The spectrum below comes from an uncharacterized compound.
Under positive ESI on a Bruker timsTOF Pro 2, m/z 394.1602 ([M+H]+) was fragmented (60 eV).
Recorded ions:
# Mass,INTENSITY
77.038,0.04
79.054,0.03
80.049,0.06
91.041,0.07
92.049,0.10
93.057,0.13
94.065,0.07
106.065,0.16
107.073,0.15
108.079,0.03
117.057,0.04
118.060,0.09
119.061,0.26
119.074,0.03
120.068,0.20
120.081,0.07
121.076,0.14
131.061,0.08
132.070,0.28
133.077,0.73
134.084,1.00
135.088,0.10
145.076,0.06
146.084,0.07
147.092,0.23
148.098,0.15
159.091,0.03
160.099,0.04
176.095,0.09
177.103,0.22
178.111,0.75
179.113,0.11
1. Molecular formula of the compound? C17H18F3N7O
2. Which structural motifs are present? pyridine, morpholine, pyrimidine, trifluoromethyl
3. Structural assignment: n12nc(C(F)(F)F)nc1nc(C)cc2NCc1ccnc(N2CCOCC2)c1
